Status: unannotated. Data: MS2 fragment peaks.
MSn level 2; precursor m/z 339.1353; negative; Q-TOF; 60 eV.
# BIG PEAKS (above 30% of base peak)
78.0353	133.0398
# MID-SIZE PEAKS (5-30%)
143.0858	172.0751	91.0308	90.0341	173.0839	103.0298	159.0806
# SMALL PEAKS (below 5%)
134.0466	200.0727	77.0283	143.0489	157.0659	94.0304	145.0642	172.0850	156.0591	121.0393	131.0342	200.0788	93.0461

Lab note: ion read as [M-H]-, so M = 339.1353 + 1.0073 = 340.1426 Da.
Searched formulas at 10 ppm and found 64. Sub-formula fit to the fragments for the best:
C19H20N2O4 +0.8 ppm, 100%
C12H20N8O2S -1.2 ppm, 100%
C16H21FN2O5 -2.6 ppm, 100%
C14H21ClN6O2 +3.3 ppm, 100%
Coverage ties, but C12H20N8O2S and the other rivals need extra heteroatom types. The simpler C19H20N2O4 is right (+0.8 ppm; RDBE 11).
Fragment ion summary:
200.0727 C12H10NO2-, loss of C7H9NO2
172.0751 C11H10NO-, loss of C8H9NO3
159.0806 C11H11O-, loss of C8H8N2O3
143.0858 C11H11-, loss of C8H8N2O4
133.0398 C7H5N2O-, loss of C12H14O3
103.0298 C6H3N2-, loss of C13H16O4
91.0308 C5H3N2-, loss of C14H16O4
90.0341 C6H4N-, loss of C13H15NO4
78.0353 C5H4N-, loss of C14H15NO4
Substructure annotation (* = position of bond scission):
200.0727 *Oc1ccc2c(c1)CCCC2CNC(*)=O
172.0751 *NCC1CCCc2cc(O*)ccc21
159.0806 *C1CCCc2cc(OC)ccc21
143.0858 *CC1CCCc2cc(*)ccc21
Here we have 6-{[(6-methoxy-1,2,3,4-tetrahydronaphthalen-1-yl)methyl]carbamoyl}pyridine-2-carboxylic acid, C19H20N2O4, whose SMILES is COc1ccc2c(c1)CCCC2CNC(=O)c1cccc(C(=O)O)n1.
